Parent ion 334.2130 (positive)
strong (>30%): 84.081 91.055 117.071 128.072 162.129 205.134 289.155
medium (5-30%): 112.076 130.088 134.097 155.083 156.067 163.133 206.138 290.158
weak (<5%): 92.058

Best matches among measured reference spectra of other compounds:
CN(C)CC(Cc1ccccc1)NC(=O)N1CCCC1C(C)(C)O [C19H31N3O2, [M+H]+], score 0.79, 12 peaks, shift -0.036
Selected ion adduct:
[M+H]+
Computed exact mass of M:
333.2052
Possible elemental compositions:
C18H27N3O3 (+1.4 ppm), C16H29F2N3S (+2.1 ppm), C13H27F4N3O2 (+5.4 ppm), C16H26F3N3O (+8.8 ppm), C14H23N9O (+9.5 ppm); 17 CHNOPSFCl formulas within 10 ppm
Formula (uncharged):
C18H27N3O3
Main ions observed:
289.155 C16H21N2O3+, 205.134 C12H17N2O+, 162.129 C11H16N+
Which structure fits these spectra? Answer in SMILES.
CN(C)CC(Cc1ccccc1)NC(=O)N1CCCC(C(=O)O)C1
Compound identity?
(3R)-1-{[1-(dimethylamino)-3-phenylpropan-2-yl]carbamoyl}piperidine-3-carboxylic acid
Instrument:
Bruker timsTOF Pro 2
Which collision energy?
40 eV
Collision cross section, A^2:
180.2
